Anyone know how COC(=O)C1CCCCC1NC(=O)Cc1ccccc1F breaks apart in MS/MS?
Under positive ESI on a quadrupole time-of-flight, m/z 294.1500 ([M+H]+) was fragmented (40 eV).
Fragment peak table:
- 77.039 | 34,
- 79.054 | 247,
- 81.070 | 1000,
- 83.030 | 24,
- 83.086 | 35,
- 98.097 | 60,
- 109.045 | 616,
- 109.065 | 909,
- 126.092 | 237,
- 154.067 | 92
Collision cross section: 161.9
